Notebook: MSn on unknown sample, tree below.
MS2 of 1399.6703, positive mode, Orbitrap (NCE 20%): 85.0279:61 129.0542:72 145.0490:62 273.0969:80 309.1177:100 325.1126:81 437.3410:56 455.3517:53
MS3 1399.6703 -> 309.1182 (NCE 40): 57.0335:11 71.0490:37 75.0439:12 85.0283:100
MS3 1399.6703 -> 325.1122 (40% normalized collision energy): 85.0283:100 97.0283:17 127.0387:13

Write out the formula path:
C65H107O32+ -(C53H86O23)-> C12H21O9+
C65H107O32+ -(C53H86O22)-> C12H21O10+
Q: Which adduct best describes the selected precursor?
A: [M+H]+
Q: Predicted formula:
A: C65H106O32
Q: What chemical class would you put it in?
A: Prenol lipids
Q: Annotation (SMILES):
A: CC1OC(OC2C(OC3CCC4(C)C(CCC5(C)C4CC=C4C6CC(C)(C)CCC6(C(=O)OC6OC(COC7OC(CO)C(O)C(O)C7O)C(O)C(O)C6O)CCC45C)C3(C)CO)OCC(O)C2O)C(O)C(OC2OC(CO)C(OC3OC(CO)C(O)C(O)C3O)C(O)C2O)C1O
Q: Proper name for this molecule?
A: Macranthoidin B
